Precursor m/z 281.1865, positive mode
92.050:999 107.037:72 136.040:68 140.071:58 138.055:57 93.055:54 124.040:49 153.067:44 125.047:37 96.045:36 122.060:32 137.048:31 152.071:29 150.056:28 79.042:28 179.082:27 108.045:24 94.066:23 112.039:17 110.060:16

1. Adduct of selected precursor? [M+H]+
2. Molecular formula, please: C15H24N2O3
3. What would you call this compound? 4-[(3,4-dimethoxypyridin-2-yl)methyl]-2,5,5-trimethylmorpholine
4. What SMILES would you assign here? O(C)c1c(OC)ccnc1CN1CC(C)OCC1(C)C
5. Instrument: Bruker timsTOF Pro 2
6. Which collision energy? 60 eV
7. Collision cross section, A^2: 166.0
